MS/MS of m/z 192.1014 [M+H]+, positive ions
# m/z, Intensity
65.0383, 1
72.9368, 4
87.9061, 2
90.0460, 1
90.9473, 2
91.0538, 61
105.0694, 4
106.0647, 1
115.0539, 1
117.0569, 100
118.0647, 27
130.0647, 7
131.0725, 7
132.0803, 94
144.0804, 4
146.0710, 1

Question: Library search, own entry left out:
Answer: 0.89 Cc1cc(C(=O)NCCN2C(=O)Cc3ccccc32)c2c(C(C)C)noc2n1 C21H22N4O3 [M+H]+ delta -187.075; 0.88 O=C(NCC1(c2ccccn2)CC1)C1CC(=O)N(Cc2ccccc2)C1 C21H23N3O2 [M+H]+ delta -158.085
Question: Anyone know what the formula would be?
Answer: C11H13NO2
Question: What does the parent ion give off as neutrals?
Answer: C2H4O2 (acetic acid) to 132.0803
Question: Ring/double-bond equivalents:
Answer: 6
Question: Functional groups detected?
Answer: carboxylic acid; aniline nitrogen; benzene ring
Question: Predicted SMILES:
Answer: CN1CC(CC(=O)O)c2ccccc21
Question: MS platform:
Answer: Orbitrap ID-X
Question: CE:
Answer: NCE 60%
